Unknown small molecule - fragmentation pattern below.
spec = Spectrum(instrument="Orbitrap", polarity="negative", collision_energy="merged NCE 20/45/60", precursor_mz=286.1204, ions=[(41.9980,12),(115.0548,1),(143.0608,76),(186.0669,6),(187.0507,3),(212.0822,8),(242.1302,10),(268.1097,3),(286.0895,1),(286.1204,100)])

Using [M-H]-, the arithmetic 286.1204 + 1.0073 gives 287.1277 Da for M.
Accurate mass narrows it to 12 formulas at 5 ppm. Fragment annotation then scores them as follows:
C7H19ClFN7O2 +1.4 ppm, 22%
C12H18FN3O4 -1.6 ppm, 22%
C15H17N3O3 +2.4 ppm, 35%
C15H17N3O3 accounts for the largest share of fragment intensity and is selected (+2.4 ppm, RDBE 9).
Key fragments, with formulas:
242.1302 C14H16N3O-, loss of carbon dioxide (CO2)
212.0822 C12H10N3O-, loss of C3H6O2
186.0669 C10H8N3O-, loss of C5H8O2
41.9980 CNO-, loss of C14H16N2O2; cyanate
Pieces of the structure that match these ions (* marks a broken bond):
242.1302 *CCCCNC(=O)c1ccc(-c2ccn[nH]2)cc1
212.0822 *CCNC(=O)c1ccc(-c2ccn[nH]2)cc1
186.0669 *NC(=O)c1ccc(-c2ccn[nH]2)cc1
Compound: O=C(O)CCCCNC(=O)c1ccc(-c2ccn[nH]2)cc1; Formula: C15H17N3O3
